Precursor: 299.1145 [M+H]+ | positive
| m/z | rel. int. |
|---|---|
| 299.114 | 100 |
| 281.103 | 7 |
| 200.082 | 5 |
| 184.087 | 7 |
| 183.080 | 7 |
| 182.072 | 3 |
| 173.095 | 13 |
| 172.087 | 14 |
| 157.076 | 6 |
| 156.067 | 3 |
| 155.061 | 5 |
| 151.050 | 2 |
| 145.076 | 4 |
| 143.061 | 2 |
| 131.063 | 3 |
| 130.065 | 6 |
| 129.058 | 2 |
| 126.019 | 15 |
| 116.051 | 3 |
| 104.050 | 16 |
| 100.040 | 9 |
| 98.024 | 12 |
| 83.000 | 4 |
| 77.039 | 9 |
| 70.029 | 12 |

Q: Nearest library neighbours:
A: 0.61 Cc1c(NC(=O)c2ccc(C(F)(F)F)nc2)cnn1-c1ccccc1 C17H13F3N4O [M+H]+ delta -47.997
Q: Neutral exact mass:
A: 298.1066
Q: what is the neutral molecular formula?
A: C15H14N4O3
Q: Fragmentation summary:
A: 172.087 C10H10N3+; 126.019 C5H4NO3+; 98.024 C4H4NO2+; 77.039 C6H5+; 70.029 C3H4NO+
Q: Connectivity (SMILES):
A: COc1cc(C(=O)Nc2cn(-c3ccccc3)nc2C)on1
Q: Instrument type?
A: Bruker timsTOF Pro 2
Q: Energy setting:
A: 20/40/60 eV combined
Q: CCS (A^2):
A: 175.2
